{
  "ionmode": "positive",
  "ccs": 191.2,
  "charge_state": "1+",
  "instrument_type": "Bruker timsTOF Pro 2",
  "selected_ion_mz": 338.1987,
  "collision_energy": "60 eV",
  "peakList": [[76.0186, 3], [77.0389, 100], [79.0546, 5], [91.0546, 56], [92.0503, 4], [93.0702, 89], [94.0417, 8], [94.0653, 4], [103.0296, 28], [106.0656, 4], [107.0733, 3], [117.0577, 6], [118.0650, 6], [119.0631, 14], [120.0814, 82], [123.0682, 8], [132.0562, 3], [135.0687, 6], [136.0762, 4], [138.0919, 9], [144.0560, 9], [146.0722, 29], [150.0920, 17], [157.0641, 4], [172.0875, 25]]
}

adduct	[M+H]+
neutral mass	337.1903
candidate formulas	C19H23N5O (+3.4 ppm), C16H27N5OS (-6.5 ppm), C13H28ClN5O3 (+10.0 ppm); 22 CHNOPSFCl formulas within 10 ppm
formula	C19H23N5O
fragments	146.0722 C8H8N3+, 120.0814 C8H10N+, 91.0546 C7H7+
rdbe	11
smiles	COc1c(C)cnc(CN2CCN(c3ccc(C#N)cn3)CC2)c1C
